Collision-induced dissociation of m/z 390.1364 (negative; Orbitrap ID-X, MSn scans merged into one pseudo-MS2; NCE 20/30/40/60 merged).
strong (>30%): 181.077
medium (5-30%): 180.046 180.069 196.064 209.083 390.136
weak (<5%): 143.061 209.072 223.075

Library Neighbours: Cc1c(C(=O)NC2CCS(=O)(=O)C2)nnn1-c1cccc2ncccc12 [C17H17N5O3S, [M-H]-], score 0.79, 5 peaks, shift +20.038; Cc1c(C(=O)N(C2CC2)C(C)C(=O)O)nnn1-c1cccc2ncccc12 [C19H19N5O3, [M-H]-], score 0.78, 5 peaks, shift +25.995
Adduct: [M-H]-
Formula: C21H18FN5O2
Precursor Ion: C21H17FN5O2-
Smiles: Cc1c(C(=O)NC(CO)c2ccc(F)cc2)nnn1-c1cccc2cnccc12
